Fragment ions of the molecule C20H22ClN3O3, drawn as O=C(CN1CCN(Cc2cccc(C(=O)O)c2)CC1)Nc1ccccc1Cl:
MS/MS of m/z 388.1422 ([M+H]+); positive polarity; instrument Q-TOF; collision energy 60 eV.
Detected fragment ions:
70.066	40	C4H8N+
77.040	99	C6H5+
79.055	56	C6H7+
83.061	31	C4H7N2+
91.055	37	C7H7+
97.077	81	C5H9N2+
98.085	67	C5H10N2+
99.092	81	C5H11N2+
105.071	30
107.050	78	C7H7O+
135.045	999	C8H7O2+
190.088	39	C11H12NO2+
